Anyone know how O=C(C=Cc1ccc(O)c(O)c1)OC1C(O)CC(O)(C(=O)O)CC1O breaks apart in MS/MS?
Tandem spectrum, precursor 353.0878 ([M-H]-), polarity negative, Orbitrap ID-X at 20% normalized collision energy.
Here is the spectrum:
353.086; 17
191.056; 42
179.035; 71
173.046; 100
155.035; 4
137.025; 2
135.045; 9
